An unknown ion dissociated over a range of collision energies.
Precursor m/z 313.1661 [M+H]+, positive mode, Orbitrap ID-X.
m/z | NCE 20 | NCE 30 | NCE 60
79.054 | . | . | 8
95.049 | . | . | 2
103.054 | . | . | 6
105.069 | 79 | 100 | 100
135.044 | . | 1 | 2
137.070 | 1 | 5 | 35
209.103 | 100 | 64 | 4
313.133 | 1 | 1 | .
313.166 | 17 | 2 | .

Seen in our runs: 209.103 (C9H13N4O2+) tops the low-energy scan, 105.069 (C8H9+) tops the high-energy scan.
Q: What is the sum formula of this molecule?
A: C17H20N4O2
Q: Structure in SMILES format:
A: CC(NC(=O)c1cc(N2CCOCC2)ncn1)c1ccccc1
